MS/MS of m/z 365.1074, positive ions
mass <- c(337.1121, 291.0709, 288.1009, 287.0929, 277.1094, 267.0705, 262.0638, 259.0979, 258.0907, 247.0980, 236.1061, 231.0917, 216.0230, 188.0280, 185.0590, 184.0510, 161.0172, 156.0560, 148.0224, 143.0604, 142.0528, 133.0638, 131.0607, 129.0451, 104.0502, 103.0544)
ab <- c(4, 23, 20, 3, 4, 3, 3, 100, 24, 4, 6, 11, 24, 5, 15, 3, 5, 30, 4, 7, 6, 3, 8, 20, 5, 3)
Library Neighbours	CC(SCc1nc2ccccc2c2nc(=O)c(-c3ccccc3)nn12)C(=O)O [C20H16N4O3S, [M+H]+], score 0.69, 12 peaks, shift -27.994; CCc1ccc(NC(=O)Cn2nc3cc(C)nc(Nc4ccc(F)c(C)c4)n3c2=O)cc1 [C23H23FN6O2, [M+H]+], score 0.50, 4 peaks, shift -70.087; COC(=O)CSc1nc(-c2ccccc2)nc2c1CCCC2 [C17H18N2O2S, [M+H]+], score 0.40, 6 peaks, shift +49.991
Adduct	[M+H]+
Candidate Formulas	C19H16N4O2S (+2.0 ppm), C13H18ClF5N2O2 (+6.7 ppm), C14H19F6O2P (-7.0 ppm), C12H18F5N2O3P (+7.2 ppm), C11H15ClF2N8O2 (+7.3 ppm); 133 CHNOPSFCl formulas within 10 ppm
Formula	C19H16N4O2S
Fragments	337.1121 C18H17N4OS+, 291.0709 C16H11N4S+, 259.0979 C16H11N4+, 247.0980 C15H11N4+
Smiles	c12ccccc1c1nc(=O)c(-c3ccccc3)nn1c(CSCCO)n2
Name	6-{[(2-hydroxyethyl)sulfanyl]methyl}-3-phenyl-2H-[1,2,4]triazino[2,3-c]quinazolin-2-one
Instrument	Bruker timsTOF Pro 2
Collision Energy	40 eV
Ccs	182.2
